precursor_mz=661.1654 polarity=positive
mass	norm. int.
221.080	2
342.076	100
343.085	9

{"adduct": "[2M+Na]+", "formula": "C16H17NO4S", "smiles": "CCN(c1ccccc1)S(=O)(=O)c1cc(C(=O)O)ccc1C", "instrument": "Bruker timsTOF Pro 2", "collision_energy": "40 eV", "ccs": "242.7"}
